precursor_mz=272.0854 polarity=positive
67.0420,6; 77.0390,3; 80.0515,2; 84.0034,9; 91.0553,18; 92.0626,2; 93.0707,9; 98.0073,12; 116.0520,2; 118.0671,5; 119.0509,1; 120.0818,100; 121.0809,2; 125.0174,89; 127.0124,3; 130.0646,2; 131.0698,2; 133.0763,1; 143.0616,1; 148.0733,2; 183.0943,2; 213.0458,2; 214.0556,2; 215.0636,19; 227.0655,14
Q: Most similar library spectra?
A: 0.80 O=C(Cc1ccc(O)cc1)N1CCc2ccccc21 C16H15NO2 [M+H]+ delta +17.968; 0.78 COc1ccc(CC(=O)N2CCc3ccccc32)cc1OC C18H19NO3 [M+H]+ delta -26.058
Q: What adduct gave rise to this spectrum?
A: [M+H]+
Q: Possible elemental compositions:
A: C14H13N3OS (+0.7 ppm), C9H16F2NO4P (-1.4 ppm), C9H13F4N3S (+5.5 ppm); 27 CHNOPSFCl formulas within 10 ppm
Q: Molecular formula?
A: C14H13N3OS
Q: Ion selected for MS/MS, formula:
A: C14H14N3OS+
Q: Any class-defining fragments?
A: 77.0390 = phenyl
Q: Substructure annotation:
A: aniline nitrogen, benzene ring, thiophene
Q: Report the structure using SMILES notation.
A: Cc1ccc(NCc2nc(-c3cccs3)no2)cc1
Q: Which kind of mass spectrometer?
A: Bruker timsTOF Pro 2
Q: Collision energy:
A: 40 eV
Q: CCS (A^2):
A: 158.9
